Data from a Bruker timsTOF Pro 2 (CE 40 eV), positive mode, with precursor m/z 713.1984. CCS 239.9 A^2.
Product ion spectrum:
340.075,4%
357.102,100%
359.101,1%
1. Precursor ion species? [2M+H]+
2. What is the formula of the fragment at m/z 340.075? C17H14N3O3S+
3. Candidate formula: C17H16N4O3S
4. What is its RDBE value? 12
5. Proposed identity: 4-{[(6-methanesulfonylquinazolin-4-yl)amino]methyl}benzamide
6. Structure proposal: CS(=O)(=O)c1ccc2ncnc(NCc3ccc(C(N)=O)cc3)c2c1
